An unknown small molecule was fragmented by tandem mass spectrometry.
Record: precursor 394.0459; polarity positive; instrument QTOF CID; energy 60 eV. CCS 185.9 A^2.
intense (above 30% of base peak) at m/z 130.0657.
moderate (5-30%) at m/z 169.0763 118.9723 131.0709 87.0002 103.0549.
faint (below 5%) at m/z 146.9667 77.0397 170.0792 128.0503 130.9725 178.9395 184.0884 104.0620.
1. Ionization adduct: [M+H]+
2. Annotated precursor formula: C17H17ClN3O2S2+
3. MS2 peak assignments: 169.0763 C11H9N2+; 130.0657 C9H8N+; 118.9723 C4H4ClS+
4. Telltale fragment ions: 77.0397 = phenyl
5. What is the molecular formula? C17H16ClN3O2S2
6. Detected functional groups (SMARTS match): aniline nitrogen, sulfonamide, benzene ring, thiophene, imidazole, aryl chloride
7. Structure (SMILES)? Cc1cc(S(=O)(=O)N2CC(n3ccnc3)Cc3ccccc32)sc1Cl
